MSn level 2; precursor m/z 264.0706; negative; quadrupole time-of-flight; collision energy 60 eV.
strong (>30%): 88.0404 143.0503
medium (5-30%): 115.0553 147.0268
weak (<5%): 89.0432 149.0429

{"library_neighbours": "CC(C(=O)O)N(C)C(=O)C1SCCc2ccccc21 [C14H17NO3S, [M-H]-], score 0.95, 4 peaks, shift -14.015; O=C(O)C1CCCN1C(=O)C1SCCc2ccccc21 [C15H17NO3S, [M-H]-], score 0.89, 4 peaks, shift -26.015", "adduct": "[M-H]-", "candidate_formulas": "C11H9F2N5O (+1.4 ppm), C13H15NO3S (+2.3 ppm), C11H12FN5S (-7.0 ppm); 21 CHNOPSFCl formulas within 10 ppm", "formula": "C13H15NO3S", "fragments": "147.0268 C9H7S-, 143.0503 C10H7O-, 115.0553 C9H7-, 88.0404 C3H6NO2-", "smiles": "CC(NC(=O)C1SCCc2ccccc21)C(=O)O"}
